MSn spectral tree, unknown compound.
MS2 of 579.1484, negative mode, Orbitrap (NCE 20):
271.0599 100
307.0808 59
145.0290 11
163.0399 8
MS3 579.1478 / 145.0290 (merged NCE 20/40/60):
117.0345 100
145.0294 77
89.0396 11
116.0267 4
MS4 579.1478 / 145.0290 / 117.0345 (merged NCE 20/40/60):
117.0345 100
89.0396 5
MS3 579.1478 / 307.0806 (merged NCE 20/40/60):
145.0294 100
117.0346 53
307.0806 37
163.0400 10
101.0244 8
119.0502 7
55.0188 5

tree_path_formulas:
C30H27O12-, minus C21H22O10 gives C9H5O2-, minus CO gives C8H5O-
C30H27O12-, minus C15H12O5 gives C15H15O7-
{"adduct": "[M-H]-", "formula": "C30H28O12", "class": "Flavonoid glycosides", "name": "7-[3-O-(4-Hydroxycinnamoyl)-beta-D-glucopyranosyloxy]-4',5-dihydroxyflavanone", "smiles": "c1c(OC2OC(CO)C(O)C(OC(=O)C=Cc3ccc(O)cc3)C2O)cc(O)c2c1OC(c1ccc(O)cc1)CC2=O"}
